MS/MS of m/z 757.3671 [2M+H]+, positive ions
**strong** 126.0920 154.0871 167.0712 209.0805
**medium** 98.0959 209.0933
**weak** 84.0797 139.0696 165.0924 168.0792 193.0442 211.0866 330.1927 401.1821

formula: C19H26N2O6
smiles: COc1ccc(C(CC(=O)O)NC(=O)CN2CCCCCC2=O)cc1OC
instrument: Bruker timsTOF Pro 2
collision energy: 60 eV
ccs: 266.1
